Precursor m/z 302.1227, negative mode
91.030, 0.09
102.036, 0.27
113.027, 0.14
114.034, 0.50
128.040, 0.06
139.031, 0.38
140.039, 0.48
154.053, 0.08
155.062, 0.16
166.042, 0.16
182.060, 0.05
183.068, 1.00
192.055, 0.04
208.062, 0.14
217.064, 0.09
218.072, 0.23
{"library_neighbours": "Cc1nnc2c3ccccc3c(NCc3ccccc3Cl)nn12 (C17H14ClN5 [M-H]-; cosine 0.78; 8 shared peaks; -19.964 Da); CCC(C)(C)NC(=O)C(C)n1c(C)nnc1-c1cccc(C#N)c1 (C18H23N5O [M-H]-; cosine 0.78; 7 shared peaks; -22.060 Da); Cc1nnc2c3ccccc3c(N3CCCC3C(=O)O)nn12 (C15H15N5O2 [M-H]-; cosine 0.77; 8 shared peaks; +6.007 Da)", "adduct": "[M-H]-", "formula": "C15H15F2N5", "fragments": "208.062 C11H6N5-, 183.068 C10H7N4-, 182.060 C10H6N4-, 166.042 C10H4N3-", "smiles": "Cc1nnc2c3ccccc3c(NC3CCC(F)(F)C3)nn12", "instrument": "Bruker timsTOF Pro 2", "collision_energy": "60 eV", "ccs": "168.1"}
